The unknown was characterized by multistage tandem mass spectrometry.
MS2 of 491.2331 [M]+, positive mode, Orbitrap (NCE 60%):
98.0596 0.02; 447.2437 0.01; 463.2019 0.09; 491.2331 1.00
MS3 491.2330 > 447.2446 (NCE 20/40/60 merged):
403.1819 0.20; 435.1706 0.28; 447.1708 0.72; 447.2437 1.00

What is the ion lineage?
C32H31N2O3+ -(CO2)-> C31H31N2O+
Q: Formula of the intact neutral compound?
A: C32H31N2O3+
Q: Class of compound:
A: Benzopyrans / 1-benzopyrans
Q: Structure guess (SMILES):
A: O=C(O)c1ccccc1C1=c2cc3c4c(c2Oc2c1cc1c5c2CCCN5CCC1)CCC[N+]=4CCC3
